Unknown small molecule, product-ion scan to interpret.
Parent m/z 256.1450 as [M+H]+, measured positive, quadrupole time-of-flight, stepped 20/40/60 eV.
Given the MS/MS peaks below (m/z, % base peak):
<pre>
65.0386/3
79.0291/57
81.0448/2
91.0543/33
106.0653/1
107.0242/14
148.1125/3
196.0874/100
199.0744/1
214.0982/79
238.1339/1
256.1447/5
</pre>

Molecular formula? C15H17N3O
Annotated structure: Cc1ccccc1N(C(=O)c1cnccn1)C(C)C
